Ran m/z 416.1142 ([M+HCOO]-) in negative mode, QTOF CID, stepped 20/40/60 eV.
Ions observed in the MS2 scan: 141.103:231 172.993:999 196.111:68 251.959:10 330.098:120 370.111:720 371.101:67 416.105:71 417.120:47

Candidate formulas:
C17H23Cl2N3O2 (-2.0 ppm), C10H19ClF5N5O2 (+3.4 ppm), C18H26ClNOS2 (+4.2 ppm), C16H22NO7P (+7.0 ppm); 103 CHNOPSFCl formulas within 10 ppm
Molecular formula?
C17H23Cl2N3O2
Precursor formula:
C18H24Cl2N3O4-
Formula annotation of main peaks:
370.111 C17H22Cl2N3O2-, 172.993 C8H7Cl2-, 141.103 C7H13N2O-
Parent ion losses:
CH2O2 (formic acid from the adduct) to 370.111
Structure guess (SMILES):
CC(CNC(=O)N1CCCC(CC(N)=O)C1)c1c(Cl)cccc1Cl
